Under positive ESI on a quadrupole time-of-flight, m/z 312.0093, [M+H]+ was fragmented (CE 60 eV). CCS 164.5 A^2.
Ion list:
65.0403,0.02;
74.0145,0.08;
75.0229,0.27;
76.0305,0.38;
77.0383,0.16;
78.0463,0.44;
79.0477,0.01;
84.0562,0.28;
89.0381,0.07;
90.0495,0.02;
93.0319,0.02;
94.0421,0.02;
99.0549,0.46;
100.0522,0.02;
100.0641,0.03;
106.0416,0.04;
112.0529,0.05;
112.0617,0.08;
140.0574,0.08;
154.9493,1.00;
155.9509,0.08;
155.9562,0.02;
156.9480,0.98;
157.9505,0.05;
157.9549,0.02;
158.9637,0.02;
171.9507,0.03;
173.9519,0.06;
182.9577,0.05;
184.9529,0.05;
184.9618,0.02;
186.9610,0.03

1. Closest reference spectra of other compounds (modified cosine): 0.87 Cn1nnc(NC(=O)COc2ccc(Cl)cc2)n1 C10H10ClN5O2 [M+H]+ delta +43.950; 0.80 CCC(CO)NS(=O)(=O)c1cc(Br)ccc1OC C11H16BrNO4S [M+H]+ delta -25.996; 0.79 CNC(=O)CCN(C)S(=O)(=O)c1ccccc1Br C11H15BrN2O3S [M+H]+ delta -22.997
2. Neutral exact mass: 311.0018
3. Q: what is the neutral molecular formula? C10H10BrN5O2
4. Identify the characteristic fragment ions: 77.0383 = phenyl
5. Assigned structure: Cn1nnc(NC(=O)COc2ccc(Br)cc2)n1
